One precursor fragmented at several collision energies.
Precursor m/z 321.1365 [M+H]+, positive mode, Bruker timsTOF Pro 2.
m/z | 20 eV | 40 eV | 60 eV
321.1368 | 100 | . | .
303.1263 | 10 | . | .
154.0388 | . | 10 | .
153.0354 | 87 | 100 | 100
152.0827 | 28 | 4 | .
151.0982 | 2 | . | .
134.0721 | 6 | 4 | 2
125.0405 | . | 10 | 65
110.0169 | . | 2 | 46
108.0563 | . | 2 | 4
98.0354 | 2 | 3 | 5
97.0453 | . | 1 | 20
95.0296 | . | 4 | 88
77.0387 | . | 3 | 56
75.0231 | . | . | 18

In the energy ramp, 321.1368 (C15H18FN4O3+) starts as the base peak and 153.0354 (C8H6FO2+) ends as it.
Fragment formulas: 153.0354 C8H6FO2+, 125.0405 C7H6FO+, 97.0453 C6H6F+, 95.0296 C6H4F+, 77.0387 C6H5+, 75.0231 C6H3+. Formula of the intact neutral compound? C15H17FN4O3. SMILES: COc1ccc(C(=O)NCC2CCC(c3ncn[nH]3)O2)cc1F.
